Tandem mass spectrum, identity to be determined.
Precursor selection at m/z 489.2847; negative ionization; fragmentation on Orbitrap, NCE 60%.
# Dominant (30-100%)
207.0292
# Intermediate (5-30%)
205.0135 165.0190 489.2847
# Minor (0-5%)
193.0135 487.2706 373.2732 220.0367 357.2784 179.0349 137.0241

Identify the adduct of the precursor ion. [M-H]-. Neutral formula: C28H42O7. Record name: Macrocarpal J. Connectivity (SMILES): CC(C)CC(c1c(O)c(C=O)c(O)c(C=O)c1O)C1CCC(C)(O)C2CC(C(C)(C)O)CCC12C.
